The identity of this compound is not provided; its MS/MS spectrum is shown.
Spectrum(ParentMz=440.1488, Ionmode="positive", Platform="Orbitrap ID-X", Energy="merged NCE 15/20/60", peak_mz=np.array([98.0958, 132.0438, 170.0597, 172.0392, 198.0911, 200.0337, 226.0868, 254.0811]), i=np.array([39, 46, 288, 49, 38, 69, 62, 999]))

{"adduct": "[M+H]+", "formula": "C27H21NO5", "smiles": "O=C(OCC(=O)c1cccc2ccccc12)c1cccc(N2C(=O)C3CC=CCC3C2=O)c1"}
